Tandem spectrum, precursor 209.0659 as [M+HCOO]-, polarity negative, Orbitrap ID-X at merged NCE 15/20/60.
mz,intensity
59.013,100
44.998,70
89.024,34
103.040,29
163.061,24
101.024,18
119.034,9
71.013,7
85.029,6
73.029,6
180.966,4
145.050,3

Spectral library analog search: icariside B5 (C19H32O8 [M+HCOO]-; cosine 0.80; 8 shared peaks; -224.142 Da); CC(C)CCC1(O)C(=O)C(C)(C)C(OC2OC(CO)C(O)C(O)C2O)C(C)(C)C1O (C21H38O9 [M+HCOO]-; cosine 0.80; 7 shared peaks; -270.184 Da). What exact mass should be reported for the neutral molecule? 164.0685. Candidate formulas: C7H13FOS (+3.6 ppm), C6H12O5 (-4.7 ppm). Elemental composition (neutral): C6H12O5. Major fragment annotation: 163.061 C6H11O5-, 103.040 C4H7O3-, 89.024 C3H5O3-, 59.013 C2H3O2-, 44.998 CHO2-. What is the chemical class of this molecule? Organooxygen compounds / Carbohydrates and carbohydrate conjugates. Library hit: alpha-L-Rhamnose. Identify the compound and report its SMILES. CC1OC(O)C(O)C(O)C1O. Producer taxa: Dipsacus azureus.
